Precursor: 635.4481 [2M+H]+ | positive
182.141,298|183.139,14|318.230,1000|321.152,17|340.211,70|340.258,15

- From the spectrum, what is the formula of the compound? C17H27N5O
- Top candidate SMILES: C(=O)(CC1CC2CCC1C2)N1CCN(c2nnc(C)n2C)CC1
- Instrument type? Bruker timsTOF Pro 2
- Which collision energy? 40 eV
- Collision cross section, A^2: 250.0
